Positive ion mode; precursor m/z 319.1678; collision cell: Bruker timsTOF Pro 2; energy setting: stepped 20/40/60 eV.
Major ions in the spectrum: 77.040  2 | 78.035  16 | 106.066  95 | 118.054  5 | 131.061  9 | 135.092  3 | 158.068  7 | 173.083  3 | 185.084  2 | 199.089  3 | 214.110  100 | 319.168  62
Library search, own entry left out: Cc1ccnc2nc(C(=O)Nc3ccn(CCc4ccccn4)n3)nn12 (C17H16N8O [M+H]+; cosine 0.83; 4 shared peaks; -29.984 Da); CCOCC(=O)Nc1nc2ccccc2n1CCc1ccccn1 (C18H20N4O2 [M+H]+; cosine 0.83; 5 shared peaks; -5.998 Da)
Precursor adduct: [M+H]+
Determine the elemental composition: C18H18N6
Substructures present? benzene ring; pyridine; pyrimidine
Predicted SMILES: c1(N(C)C(C)c2ccccn2)nc2ccccc2c2nc(C)nn12
